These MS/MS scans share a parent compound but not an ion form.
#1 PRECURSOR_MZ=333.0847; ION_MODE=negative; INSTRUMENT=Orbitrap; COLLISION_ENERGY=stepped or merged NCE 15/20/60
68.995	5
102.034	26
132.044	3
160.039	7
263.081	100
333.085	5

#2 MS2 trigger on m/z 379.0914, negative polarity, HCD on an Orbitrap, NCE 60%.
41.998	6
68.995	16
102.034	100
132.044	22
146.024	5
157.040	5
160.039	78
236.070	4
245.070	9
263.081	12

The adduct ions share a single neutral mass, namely 334.0920 from 333.0847 as [M-H]-; 334.0932 from 379.0914 as [M+HCOO]-.
Based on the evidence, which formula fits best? C17H13F3N2O2
Exercise: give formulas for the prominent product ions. from the [M-H]- precursor, 263.081 C16H11N2O2-, 160.039 C9H6NO2-, 102.034 C7H4N-, 68.995 CF3-
Enter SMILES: N#Cc1cccc(C(=O)NCC(O)(c2ccccc2)C(F)(F)F)c1
